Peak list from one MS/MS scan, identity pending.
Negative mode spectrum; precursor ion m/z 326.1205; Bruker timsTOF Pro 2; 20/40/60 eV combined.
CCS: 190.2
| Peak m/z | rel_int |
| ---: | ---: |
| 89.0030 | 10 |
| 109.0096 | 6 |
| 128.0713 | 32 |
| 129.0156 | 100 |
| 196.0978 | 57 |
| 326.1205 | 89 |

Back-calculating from [M-H]-, 326.1205 + 1.0073 yields a neutral mass of 327.1278 Da.
Formula: C16H19F2NO4, -1.3 ppm, RDBE 7 (one of 47 candidates at 10 ppm).
The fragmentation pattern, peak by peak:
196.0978 C10H14NO3-, loss of C6H4F2O
129.0156 C6H3F2O-, loss of C10H15NO3
128.0713 C6H10NO2-, loss of C10H8F2O2
109.0096 C6H2FO-, loss of C10H16FNO3
89.0030 C6HO-, loss of C10H17F2NO3
Observed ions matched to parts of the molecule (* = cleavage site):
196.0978 *CCCC(=O)N1CCC(C(=O)O)CC1
129.0156 *Oc1ccc(F)cc1F
128.0713 *N1CCC(C(=O)O)CC1
Our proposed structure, C1(C(=O)O)CCN(C(=O)CCCOc2ccc(F)cc2F)CC1, matches the formula C16H19F2NO4.
